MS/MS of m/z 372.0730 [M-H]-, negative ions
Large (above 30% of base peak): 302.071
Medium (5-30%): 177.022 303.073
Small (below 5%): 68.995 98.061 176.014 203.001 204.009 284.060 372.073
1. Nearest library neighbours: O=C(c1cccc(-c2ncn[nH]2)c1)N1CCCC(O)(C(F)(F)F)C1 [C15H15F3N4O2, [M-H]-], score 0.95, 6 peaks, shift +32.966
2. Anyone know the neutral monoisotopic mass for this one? 373.0805
3. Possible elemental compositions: C16H15ClF3N3O2 (-0.6 ppm), C11H21ClN3O7P (-0.8 ppm), C11H12F5N5O4 (-1.8 ppm), C11H13ClFN9O3 (-3.0 ppm), C11H22Cl2N5O3P (-9.3 ppm); 136 CHNOPSFCl formulas within 10 ppm
4. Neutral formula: C16H15ClF3N3O2
5. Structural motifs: amide; alcohol; benzene ring; piperidine; pyrazole; trifluoromethyl; aryl chloride
6. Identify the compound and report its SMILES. O=C(c1c[nH]nc1-c1cccc(Cl)c1)N1CCCC(O)(C(F)(F)F)C1
7. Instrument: Bruker timsTOF Pro 2
8. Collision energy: 40 eV
9. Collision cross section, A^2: 178.0
